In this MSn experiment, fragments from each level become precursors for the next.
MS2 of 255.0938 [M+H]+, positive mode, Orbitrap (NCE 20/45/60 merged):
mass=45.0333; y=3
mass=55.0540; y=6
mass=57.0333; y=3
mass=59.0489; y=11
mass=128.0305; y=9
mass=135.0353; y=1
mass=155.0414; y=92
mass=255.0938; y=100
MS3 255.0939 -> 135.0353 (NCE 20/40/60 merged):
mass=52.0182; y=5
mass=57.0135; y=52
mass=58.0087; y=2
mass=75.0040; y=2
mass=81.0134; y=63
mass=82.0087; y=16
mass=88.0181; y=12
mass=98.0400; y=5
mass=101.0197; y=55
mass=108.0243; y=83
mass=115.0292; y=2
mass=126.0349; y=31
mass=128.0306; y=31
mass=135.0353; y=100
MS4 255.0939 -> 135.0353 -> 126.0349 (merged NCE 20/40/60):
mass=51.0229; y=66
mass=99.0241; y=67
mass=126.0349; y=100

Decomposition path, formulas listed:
C12H13F2N2O2+ -(C5H9FO2)-> C7H4FN2+
{"formula": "C12H12F2N2O2", "smiles": "CC(C)C(C(=O)O)n1cnc2cc(F)c(F)cc21"}
